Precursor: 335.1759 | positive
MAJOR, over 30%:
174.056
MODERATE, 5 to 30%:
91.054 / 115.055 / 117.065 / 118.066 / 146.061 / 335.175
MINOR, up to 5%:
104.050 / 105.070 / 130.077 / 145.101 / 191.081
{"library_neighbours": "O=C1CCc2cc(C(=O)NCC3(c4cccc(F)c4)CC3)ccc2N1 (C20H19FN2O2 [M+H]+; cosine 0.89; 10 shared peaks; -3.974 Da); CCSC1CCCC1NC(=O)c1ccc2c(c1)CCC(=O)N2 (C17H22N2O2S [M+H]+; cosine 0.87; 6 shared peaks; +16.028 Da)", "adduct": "[M+H]+", "neutral_mass": "334.1681", "candidate_formulas": "C21H22N2O2 (+1.5 ppm), C18H23FN2O3 (-1.9 ppm), C15H27ClN2O4 (+8.0 ppm); 39 CHNOPSFCl formulas within 10 ppm", "formula": "C21H22N2O2", "fragments": "174.056 C10H8NO2+, 146.061 C9H8NO+, 118.066 C8H8N+", "smiles": "Cc1ccccc1C1(CNC(=O)c2ccc3c(c2)CCC(=O)N3)CC1", "instrument": "Bruker timsTOF Pro 2", "collision_energy": "20/40/60 eV combined", "ccs": "186.4"}
